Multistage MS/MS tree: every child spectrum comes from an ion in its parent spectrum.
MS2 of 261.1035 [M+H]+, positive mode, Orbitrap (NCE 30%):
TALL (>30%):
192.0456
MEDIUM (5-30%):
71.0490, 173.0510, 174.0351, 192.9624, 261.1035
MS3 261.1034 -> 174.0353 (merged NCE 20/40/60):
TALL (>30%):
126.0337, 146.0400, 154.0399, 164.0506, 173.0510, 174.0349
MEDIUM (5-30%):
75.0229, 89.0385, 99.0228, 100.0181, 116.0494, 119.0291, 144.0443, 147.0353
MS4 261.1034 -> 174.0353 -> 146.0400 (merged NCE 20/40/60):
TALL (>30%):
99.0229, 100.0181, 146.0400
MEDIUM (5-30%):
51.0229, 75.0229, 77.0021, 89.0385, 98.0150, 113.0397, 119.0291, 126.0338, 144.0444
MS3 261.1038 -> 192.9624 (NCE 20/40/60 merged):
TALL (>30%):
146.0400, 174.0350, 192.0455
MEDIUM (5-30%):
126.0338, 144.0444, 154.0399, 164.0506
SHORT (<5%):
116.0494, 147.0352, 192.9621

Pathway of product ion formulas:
C14H14FN2O2+ -(C4H9NO)-> C10H5FNO+ -(CO)-> C9H5FN+
formula: C14H13FN2O2
smiles: O=C(NC1CCOC1)c1cc(F)cc2cccnc12
name: 6-fluoro-N-(oxolan-3-yl)quinoline-8-carboxamide
